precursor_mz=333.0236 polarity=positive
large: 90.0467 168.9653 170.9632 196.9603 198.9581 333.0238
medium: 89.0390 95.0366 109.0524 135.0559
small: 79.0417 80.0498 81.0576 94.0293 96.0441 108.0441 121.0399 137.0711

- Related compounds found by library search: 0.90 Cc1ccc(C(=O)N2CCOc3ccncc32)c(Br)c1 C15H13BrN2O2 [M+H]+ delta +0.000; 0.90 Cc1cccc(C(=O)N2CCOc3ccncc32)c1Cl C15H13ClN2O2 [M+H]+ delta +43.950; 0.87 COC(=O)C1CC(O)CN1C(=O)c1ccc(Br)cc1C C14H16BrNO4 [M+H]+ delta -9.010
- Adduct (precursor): [M+H]+
- Monoisotopic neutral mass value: 332.0160
- Give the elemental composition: C15H13BrN2O2
- Enter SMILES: Cc1cc(Br)cc(C(=O)N2CCOc3ccncc32)c1
- Which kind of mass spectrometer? Bruker timsTOF Pro 2
- CE: 20/40/60 eV combined
- Collision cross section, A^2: 171.5
